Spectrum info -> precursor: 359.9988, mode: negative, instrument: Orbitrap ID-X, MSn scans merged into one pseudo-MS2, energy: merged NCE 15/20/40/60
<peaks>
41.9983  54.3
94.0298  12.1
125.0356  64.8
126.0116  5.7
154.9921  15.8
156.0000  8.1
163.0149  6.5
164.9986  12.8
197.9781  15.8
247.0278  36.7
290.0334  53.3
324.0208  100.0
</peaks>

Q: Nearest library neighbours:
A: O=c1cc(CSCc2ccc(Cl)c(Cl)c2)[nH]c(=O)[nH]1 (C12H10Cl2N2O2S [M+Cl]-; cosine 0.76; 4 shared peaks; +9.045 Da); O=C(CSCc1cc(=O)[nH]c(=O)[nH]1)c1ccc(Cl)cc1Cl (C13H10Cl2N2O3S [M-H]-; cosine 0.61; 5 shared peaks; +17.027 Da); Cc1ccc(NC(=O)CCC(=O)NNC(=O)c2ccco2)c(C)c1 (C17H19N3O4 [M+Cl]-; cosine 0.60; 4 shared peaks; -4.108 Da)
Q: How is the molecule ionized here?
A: [M+Cl]-
Q: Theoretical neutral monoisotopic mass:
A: 325.0288
Q: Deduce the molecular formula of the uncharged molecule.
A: C13H12ClN3O3S
Q: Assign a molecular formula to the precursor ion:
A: C13H12Cl2N3O3S-
Q: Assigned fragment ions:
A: 324.0208 C13H11ClN3O3S-, 197.9781 C8H5ClNOS-, 154.9921 C5H3N2O2S-, 126.0116 C6H5ClN-, 125.0356 C5H5N2O2-, 41.9983 CNO-
Q: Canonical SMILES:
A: [nH]1c(=O)cc(CSCC(=O)Nc2ccc(Cl)cc2)[nH]c1=O
